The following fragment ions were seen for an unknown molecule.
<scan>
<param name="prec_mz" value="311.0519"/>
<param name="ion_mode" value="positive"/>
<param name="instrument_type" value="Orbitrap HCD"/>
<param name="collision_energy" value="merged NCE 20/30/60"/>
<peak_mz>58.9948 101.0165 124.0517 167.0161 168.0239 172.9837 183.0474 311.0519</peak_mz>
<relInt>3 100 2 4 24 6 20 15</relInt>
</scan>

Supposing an [M+H]+ ion, M works out to 311.0519 - 1.0073 = 310.0446 Da.
Candidates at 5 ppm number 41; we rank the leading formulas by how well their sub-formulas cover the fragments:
C13H14N2O3S2 +0.1 ppm, 100%
C10H15FN2O4S2 -3.6 ppm, 100%
C6H17ClFN4O3PS +4.7 ppm, 100%
Coverage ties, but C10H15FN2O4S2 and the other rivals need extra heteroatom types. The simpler C13H14N2O3S2 is right (+0.1 ppm; RDBE 8).
Consistent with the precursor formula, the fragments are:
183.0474 C9H11O2S+, loss of C4H4N2OS
172.9837 C5H5N2OS2+, loss of C8H10O2
168.0239 C8H8O2S+, loss of C5H7N2OS
167.0161 C8H7O2S+, loss of C5H8N2OS
101.0165 C3H5N2S+, loss of C10H10O3S
The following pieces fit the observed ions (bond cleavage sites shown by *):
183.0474 *CSc1cccc(OC)c1OC
172.9837 *SCC(=O)Nc1nccs1
168.0239 *Sc1cccc(OC)c1OC
167.0161 *Sc1cccc(OC)c1OC
The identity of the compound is COc1cccc(SCC(=O)Nc2nccs2)c1OC, formula C13H14N2O3S2.
